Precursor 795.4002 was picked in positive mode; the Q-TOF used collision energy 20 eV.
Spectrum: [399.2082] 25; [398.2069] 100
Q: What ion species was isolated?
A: [2M+H]+
Q: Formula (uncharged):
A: C20H26F3N3O2
